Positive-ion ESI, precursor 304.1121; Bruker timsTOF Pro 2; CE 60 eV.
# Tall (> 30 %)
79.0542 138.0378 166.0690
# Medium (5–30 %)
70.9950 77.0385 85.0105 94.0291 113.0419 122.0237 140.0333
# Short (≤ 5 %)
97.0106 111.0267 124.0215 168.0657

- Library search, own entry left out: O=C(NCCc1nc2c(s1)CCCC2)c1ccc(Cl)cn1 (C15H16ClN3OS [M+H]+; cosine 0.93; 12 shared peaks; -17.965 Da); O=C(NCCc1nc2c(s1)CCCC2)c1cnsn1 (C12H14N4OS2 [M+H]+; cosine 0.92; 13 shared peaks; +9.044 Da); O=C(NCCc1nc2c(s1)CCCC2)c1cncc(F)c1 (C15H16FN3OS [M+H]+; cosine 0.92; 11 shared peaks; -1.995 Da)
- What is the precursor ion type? [M+H]+
- What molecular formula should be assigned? C15H17N3O2S
- Formula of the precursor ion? C15H18N3O2S+
- What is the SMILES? C1CCCc2sc(C(C)NC(=O)c3ccc(O)nc3)nc21
